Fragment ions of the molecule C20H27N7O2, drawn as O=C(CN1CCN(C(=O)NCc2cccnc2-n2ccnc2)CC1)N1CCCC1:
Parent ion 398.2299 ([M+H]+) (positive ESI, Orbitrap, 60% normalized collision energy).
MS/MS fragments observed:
[44.0496,29] <C2H6N+>, [56.0495,94] <C3H6N+>, [70.0288,22] <C3H4NO+>, [70.0651,121] <C4H8N+>, [72.0808,25] <C4H10N+>, [84.0682,41] <C4H8N2+>, [84.0807,21] <C5H10N+>, [97.0760,117] <C5H9N2+>, [98.0839,50] <C5H10N2+>, [99.0917,1000] <C5H11N2+>, [125.0710,131] <C6H9N2O+>, [127.0866,24] <C6H11N2O+>, [131.0605,52], [158.0713,201] <C9H8N3+>, [198.1602,32] <C10H20N3O+>, [201.0772,553] <C10H9N4O+>
